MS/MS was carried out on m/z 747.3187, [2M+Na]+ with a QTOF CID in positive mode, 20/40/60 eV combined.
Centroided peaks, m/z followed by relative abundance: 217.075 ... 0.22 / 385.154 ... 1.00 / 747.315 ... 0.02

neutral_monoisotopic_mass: 362.1642
Anyone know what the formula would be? C19H23FN2O4
Tentative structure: O=C(CC1(C(=O)O)CCCCC1)Nc1cc(N2CCCC2=O)ccc1F
